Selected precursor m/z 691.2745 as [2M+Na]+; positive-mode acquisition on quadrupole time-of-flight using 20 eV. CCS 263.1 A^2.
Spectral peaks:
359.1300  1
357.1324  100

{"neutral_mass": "334.1430", "formula": "C19H18N4O2", "fragments": "357.1324 C19H18N4NaO2+"}
